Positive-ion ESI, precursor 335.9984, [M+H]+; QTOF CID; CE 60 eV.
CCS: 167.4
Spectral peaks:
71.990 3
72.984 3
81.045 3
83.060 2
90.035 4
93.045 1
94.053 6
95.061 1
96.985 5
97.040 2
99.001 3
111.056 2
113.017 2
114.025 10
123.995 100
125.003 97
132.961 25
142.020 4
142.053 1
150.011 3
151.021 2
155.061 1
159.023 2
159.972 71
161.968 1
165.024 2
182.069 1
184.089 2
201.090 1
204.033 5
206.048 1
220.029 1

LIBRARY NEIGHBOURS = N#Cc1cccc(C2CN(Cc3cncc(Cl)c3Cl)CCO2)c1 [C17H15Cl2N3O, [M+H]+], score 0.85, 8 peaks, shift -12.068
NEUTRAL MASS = 334.9898
FORMULA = C11H11Cl2N3O3S
PRECURSOR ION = C11H12Cl2N3O3S+
SMILES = Cn1c(CO)cnc1S(=O)(=O)Cc1ncc(Cl)cc1Cl
